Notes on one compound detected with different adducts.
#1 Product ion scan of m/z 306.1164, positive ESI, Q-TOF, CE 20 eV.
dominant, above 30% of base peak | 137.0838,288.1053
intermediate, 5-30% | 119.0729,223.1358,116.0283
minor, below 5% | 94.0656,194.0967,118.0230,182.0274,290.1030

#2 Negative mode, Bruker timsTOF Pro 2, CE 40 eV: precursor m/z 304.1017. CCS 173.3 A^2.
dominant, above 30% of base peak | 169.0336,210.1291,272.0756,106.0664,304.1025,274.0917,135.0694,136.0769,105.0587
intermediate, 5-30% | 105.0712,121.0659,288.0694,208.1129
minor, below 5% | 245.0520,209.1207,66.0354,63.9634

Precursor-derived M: 305.1091 from 306.1164 as [M+H]+; 305.1090 from 304.1017 as [M-H]-.
- Suggest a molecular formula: C16H19NO3S
- Formula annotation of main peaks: from the [M+H]+ precursor, 288.1053 C16H18NO2S+; 137.0838 C8H11NO+; 119.0729 C8H9N+; 94.0656 C6H8N+
- Output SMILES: CCc1cccc(S(=O)(=O)Nc2cccc(CCO)c2)c1
